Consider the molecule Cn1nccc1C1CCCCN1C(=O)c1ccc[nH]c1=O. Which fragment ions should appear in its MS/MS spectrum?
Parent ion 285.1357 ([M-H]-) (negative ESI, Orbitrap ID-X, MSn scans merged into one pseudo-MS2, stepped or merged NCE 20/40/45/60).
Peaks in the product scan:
- LARGE [> 30 %]: 94.030 [C5H4NO-]; 203.083 [C11H11N2O2-]; 285.136 [C15H17N4O2-]
- MEDIUM [5–30 %]: 106.066 [C7H8N-]; 185.072 [C11H9N2O-]
- SMALL [≤ 5 %]: 41.003 [C2HO-]; 41.998 [CNO-]; 54.035 [C3H4N-]; 81.046 [C4H5N2-]; 93.022 [C5H3NO-]; 122.025 [C6H4NO2-]; 167.061; 241.109 [C13H13N4O-]
